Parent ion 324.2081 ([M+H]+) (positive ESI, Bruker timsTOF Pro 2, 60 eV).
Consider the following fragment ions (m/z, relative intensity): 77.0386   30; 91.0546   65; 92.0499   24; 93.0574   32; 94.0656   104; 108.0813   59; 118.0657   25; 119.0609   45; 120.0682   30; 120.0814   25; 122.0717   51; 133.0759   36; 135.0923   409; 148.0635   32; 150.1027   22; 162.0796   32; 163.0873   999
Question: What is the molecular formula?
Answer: C20H25N3O
Question: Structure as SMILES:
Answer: Cc1cc(C)c(NC(=O)N2CCCC2Cc2ccccc2)c(C)n1
